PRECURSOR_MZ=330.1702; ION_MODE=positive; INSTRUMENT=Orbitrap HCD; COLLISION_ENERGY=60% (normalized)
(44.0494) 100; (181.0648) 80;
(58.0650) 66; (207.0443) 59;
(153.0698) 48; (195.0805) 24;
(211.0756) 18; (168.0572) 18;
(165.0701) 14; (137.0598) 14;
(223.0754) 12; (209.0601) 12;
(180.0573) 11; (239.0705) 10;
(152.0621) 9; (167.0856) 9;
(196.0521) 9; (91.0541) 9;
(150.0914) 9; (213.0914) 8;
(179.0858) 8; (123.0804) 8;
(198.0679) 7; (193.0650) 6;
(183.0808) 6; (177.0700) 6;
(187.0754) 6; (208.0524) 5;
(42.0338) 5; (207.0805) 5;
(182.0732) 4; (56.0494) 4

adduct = [M+H]+
neutral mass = 329.1627
formula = C19H23NO4
fragments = 181.0648 C13H9O+; 58.0650 C3H8N+; 44.0494 C2H6N+
class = Alkaloids and derivatives / Morphinans
smiles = c12c(ccc(OC)c1O)CC1C3C=C(OC)C(=O)CC23CCN1C
name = Sinomenine
reported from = Sinomenium acutum, Stephania cephalantha
